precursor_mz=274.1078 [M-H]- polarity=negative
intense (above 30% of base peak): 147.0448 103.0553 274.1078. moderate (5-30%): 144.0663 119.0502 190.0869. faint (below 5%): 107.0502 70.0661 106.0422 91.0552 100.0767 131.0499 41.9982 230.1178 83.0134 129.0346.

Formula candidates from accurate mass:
C10H18ClN5O2 (+0.6 ppm), C16H18FNS (+2.5 ppm), C15H17NO4 (-2.5 ppm); 10 CHNOPSFCl formulas within 5 ppm
Empirical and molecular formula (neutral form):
C15H17NO4
Looking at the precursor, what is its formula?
C15H16NO4-
Annotate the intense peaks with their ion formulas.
190.0869 C11H12NO2-; 144.0663 C6H10NO3-; 119.0502 C8H7O-; 103.0553 C8H7-
Contained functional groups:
carboxylic acid, amide, benzene ring, morpholine
Best-matching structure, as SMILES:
O=C(O)CC1CN(C(=O)C2Cc3ccccc32)CCO1
Instrument:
Orbitrap ID-X, MSn scans merged into one pseudo-MS2
Which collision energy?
merged NCE 20/30/40/60
